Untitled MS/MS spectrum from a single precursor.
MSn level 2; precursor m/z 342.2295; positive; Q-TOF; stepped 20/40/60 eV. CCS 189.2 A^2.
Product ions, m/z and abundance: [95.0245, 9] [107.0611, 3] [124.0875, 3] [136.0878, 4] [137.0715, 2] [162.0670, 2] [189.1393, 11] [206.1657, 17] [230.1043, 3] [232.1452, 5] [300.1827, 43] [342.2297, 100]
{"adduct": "[M+H]+", "neutral_mass": "341.2216", "precursor_ion": "C19H28N5O+", "fragments": "300.1827 C16H22N5O+; 232.1452 C13H18N3O+; 230.1043 C11H12N5O+; 206.1657 C12H20N3+; 189.1393 C12H17N2+; 136.0878 C7H10N3+; 107.0611 C6H7N2+; 95.0245 C4H3N2O+", "neutral_losses": "C3H6 (propene) to 300.1827", "formula": "C19H27N5O", "rdbe": "9", "groups": "amide, aniline nitrogen, pyridine, pyrazole", "smiles": "CC(C)n1nccc1C(=O)NCc1ccnc(N2CCCCCC2)c1"}
